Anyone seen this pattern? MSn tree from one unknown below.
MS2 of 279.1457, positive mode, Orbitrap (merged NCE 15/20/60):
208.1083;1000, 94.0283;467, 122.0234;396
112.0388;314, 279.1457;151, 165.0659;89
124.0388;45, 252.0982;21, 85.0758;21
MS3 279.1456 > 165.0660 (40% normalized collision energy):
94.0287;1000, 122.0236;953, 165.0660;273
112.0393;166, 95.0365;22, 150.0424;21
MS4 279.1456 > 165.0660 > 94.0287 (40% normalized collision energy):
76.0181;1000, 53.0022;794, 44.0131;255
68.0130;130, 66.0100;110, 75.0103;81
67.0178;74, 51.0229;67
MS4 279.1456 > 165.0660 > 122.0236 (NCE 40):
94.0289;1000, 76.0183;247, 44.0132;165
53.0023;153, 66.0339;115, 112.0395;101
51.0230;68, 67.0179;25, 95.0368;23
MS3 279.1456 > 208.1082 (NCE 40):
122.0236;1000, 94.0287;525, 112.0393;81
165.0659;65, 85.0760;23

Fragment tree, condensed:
C13H19N4O3+ -(C5H10N2O)-> C8H9N2O2+ -(C3H5NO)-> C5H4NO+
C13H19N4O3+ -(C5H10N2O)-> C8H9N2O2+ -(C2H5N)-> C6H4NO2+
C13H19N4O3+ -(C3H5NO)-> C10H14N3O2+
Q: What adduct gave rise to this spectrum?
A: [M+H]+
Q: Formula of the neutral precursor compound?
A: C13H18N4O3
Q: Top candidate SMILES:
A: CCNC(=O)N1CCN(C(=O)c2cncc(O)c2)CC1
